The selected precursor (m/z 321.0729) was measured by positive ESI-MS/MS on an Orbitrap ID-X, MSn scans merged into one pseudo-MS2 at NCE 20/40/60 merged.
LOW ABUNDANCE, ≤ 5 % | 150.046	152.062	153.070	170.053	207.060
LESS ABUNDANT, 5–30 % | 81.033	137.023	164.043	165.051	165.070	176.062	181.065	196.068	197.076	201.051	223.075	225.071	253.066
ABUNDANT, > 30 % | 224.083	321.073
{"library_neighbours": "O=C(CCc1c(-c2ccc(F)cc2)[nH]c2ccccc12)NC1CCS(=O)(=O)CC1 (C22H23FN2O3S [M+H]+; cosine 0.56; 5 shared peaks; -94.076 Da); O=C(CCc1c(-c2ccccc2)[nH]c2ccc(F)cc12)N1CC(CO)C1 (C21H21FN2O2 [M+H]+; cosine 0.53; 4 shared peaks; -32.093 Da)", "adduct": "[M+H]+", "neutral_mass": "320.0660", "formula": "C17H11F3O3", "rdbe": "11", "name": "7-hydroxy-3-(2-methylphenyl)-2-(trifluoromethyl)-4H-chromen-4-one", "smiles": "Cc1ccccc1-c1c(C(F)(F)F)oc2cc(O)ccc2c1=O"}
